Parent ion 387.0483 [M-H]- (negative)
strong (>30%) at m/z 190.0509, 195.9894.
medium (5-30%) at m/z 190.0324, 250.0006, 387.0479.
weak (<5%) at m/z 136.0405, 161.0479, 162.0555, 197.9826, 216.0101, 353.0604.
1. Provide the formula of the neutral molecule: C18H16N2O4S2
2. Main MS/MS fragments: 250.0006 C11H8NO2S2-, 195.9894 C8H6NOS2-, 190.0509 C10H8NO3-, 190.0324 C10H8NOS-
3. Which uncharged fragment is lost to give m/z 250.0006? C7H7NO2
4. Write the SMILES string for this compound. O=C(CCSCc1csc(-c2ccco2)n1)Nc1ccc2c(c1)OCO2
5. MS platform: Bruker timsTOF Pro 2
6. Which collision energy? 20 eV
7. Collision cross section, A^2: 196.4
